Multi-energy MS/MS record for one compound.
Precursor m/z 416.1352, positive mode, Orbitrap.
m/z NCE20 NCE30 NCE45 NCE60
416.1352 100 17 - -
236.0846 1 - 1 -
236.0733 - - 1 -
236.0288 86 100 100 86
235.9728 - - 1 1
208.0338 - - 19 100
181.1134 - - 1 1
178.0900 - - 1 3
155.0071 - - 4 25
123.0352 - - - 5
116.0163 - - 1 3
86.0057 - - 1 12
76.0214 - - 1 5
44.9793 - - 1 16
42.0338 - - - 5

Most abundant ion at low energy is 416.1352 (C20H20F2N5OS+); at high energy it is 208.0338 (C9H7FN3S+).
{"adduct": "[M+H]+", "formula": "C20H19F2N5OS", "smiles": "Cc1nc(Nc2ccc(F)cn2)sc1C(=O)N1CCN(c2ccc(F)cc2)CC1", "name": "5-FLUORO-N-{5-[4-(4-FLUOROPHENYL)PIPERAZINE-1-CARBONYL]-4-METHYL-1,3-THIAZOL-2-YL}PYRIDIN-2-AMINE"}
